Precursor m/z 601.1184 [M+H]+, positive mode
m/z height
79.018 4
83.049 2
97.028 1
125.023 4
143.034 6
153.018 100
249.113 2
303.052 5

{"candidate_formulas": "C28H24O15 (-0.7 ppm), C25H27ClF5O7P (+1.4 ppm), C20H27F6N2O8PS (-3.1 ppm), C20H34Cl2F3N4O3PS2 (-4.6 ppm); 522 CHNOPSFCl formulas within 5 ppm", "formula": "C28H24O15", "rdbe": "17", "smiles": "CC1OC(Oc2c(-c3ccc(O)c(O)c3)oc3cc(O)cc(O)c3c2=O)C(O)C(OC(=O)c2cc(O)c(O)c(O)c2)C1O", "name": "3''-Galloylquercitrin", "instrument": "Orbitrap ID-X", "collision_energy": "NCE 60%"}
